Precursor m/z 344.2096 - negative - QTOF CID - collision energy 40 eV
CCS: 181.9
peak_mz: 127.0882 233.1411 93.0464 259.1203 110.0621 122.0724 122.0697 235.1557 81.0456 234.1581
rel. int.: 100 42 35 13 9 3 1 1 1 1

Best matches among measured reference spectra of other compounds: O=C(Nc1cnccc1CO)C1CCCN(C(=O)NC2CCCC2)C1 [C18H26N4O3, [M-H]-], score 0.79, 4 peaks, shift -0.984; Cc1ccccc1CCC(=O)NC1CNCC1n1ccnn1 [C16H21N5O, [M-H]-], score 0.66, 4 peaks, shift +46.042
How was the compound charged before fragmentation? [M-H]-
Elemental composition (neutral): C18H27N5O2
Top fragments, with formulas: 259.1203 C13H15N4O2-; 233.1411 C12H17N4O-; 127.0882 C6H11N2O-; 110.0621 C6H8NO-; 93.0464 C5H5N2-
Molecule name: N-cyclopentyl-3-{1H,4H,5H,6H,7H-pyrazolo[4,3-c]pyridine-5-carbonyl}piperidine-1-carboxamide
Proposed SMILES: O=C(NC1CCCC1)N1CCCC(C(=O)N2CCc3[nH]ncc3C2)C1
